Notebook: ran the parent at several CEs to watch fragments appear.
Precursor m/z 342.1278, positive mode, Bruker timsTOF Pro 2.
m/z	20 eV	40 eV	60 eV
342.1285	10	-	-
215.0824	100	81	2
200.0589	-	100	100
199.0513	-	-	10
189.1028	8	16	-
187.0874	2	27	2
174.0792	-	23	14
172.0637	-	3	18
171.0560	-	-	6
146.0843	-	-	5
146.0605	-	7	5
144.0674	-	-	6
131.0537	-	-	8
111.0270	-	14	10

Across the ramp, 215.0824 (C12H11N2O2+) is the base peak at the low end and 200.0589 (C11H8N2O2+) at the high end.
1. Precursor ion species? [M+H]+
2. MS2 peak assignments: 215.0824 C12H11N2O2+; 200.0589 C11H8N2O2+; 199.0513 C11H7N2O2+; 189.1028 C11H13N2O+; 187.0874 C11H11N2O+; 174.0792 C10H10N2O+; 172.0637 C10H8N2O+; 111.0270 C6H7S+
3. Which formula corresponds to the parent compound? C18H19N3O2S
4. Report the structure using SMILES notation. COc1ccccc1-c1nn(C)cc1C(=O)NCCc1cccs1
